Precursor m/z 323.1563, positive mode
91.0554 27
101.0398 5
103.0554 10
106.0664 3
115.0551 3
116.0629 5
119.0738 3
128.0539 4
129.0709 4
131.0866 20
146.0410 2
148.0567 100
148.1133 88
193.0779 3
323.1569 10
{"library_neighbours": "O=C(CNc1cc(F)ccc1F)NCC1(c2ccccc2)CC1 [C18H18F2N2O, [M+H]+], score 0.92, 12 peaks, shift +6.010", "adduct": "[M+H]+", "candidate_formulas": "C20H19FN2O (+2.7 ppm), C7H21F3N8OS (-6.5 ppm), C16H25ClF2O2 (-6.5 ppm), C11H23ClN6O3 (-9.3 ppm); 39 CHNOPSFCl formulas within 10 ppm", "formula": "C20H19FN2O", "fragments": "193.0779 C10H10FN2O+, 148.0567 C9H7FN+", "smiles": "C1(CNC(=O)Cc2c[nH]c3ccc(F)cc23)(c2ccccc2)CC1", "name": "2-(5-fluoro-1H-indol-3-yl)-N-[(1-phenylcyclopropyl)methyl]acetamide", "instrument": "Bruker timsTOF Pro 2", "collision_energy": "20/40/60 eV combined", "ccs": "175.7"}
